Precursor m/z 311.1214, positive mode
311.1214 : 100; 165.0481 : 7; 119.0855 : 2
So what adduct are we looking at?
[M+H]+
Q: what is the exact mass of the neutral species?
310.1140
Assigned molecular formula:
C18H18N2OS
Which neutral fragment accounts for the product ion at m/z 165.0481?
C10H10O
Notes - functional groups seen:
amide; benzene ring; thiazole
SMILES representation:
Cc1cc(C)ccc1CC(=O)Nc1ccc2sc(C)nc2c1
Instrument:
Orbitrap ID-X
CE:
20% (normalized)
